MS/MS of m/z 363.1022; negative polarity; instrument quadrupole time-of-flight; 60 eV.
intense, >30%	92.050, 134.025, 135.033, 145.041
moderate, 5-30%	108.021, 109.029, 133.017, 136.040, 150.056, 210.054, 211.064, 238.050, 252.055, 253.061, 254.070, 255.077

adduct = [M-H]-
candidate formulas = C17H20N2O5S (+0.5 ppm), C23H15F3O (+5.4 ppm), C13H16N8O3S (+7.9 ppm); 122 CHNOPSFCl formulas within 10 ppm
formula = C17H20N2O5S
smiles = COc1ccc(OC)c(CNC(=O)c2ccccc2NS(C)(=O)=O)c1
